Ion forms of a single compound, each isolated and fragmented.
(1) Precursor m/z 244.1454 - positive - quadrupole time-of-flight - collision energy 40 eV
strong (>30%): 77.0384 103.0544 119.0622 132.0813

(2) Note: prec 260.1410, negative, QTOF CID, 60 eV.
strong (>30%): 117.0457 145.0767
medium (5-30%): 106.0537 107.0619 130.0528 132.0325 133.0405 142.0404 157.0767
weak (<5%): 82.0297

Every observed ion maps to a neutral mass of 261.1487 from 244.1454 as [M+H-H2O]+; 261.1483 from 260.1410 as [M-H]-.
Formula	C14H19N3O2
Fragments	from the [M-H]- precursor, 145.0767 C9H9N2-, 133.0405 C7H5N2O-, 130.0528 C8H6N2-, 117.0457 C7H5N2-, 106.0537 C6H6N2-
Smiles	O=C1CCC(C(=O)Nc2ccccc2NCCC)N1
Name	5-oxo-N-[2-(propylamino)phenyl]pyrrolidine-2-carboxamide
